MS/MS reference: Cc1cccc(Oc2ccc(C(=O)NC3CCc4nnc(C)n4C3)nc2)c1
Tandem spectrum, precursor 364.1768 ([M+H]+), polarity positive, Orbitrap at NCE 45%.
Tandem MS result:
DOMINANT, over 30% | 136.087 [C7H10N3+]	202.087
INTERMEDIATE, 5 to 30% | 129.070	184.076 [C12H10NO+]	230.082
MINOR, up to 5% | 68.049 [C4H6N+]	95.060 [C5H7N2+]	96.044 [C5H6NO+]	154.098	156.081 [C11H10N+]	186.091 [C12H12NO+]
